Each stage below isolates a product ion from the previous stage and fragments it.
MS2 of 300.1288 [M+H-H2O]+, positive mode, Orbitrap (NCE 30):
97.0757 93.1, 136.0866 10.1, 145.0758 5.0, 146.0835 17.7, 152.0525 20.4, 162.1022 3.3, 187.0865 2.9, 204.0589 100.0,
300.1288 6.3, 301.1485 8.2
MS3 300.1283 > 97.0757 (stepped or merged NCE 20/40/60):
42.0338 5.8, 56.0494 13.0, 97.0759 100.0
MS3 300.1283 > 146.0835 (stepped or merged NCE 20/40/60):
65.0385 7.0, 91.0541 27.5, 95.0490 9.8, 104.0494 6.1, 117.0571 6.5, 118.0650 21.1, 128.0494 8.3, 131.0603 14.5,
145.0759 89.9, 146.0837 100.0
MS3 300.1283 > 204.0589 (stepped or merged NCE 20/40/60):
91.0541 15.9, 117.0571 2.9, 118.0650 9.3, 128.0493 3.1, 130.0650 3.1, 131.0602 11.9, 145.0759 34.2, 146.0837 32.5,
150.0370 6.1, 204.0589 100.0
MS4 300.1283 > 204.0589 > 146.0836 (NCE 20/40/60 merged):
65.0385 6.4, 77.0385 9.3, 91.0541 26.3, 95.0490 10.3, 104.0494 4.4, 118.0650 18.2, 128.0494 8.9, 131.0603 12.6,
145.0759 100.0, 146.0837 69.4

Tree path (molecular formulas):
C15H18N5S+ -(C10H9N3S)-> C5H9N2+
C15H18N5S+ -(C5H8N2)-> C10H10N3S+
{"formula": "C15H19N5OS", "name": "2-[(3,5-dimethyl-1H-pyrazol-1-yl)acetyl]-N-(3-methylphenyl)hydrazinecarbothioamide", "smiles": "N(NC(=S)Nc1cccc(C)c1)C(=O)Cn1nc(C)cc1C"}
